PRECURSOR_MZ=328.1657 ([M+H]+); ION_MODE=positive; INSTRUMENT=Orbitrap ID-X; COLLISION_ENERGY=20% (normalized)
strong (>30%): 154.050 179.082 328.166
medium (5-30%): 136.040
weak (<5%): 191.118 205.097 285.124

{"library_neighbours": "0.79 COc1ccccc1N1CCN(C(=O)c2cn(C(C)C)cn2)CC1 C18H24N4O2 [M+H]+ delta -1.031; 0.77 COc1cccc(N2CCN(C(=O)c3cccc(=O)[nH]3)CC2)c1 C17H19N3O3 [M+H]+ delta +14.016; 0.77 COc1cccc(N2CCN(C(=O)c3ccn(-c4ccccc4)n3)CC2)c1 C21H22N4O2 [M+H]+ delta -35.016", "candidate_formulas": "C9H23FN7O3P (+0.1 ppm), C18H21N3O3 (+0.4 ppm), C16H23F2N3S (+1.1 ppm); 18 CHNOPSFCl formulas within 5 ppm", "formula": "C18H21N3O3", "groups": "amide, methoxy, aniline nitrogen, benzene ring, pyridine, piperazine", "smiles": "COc1ccccc1N1CCN(C(=O)c2cccn(C)c2=O)CC1"}
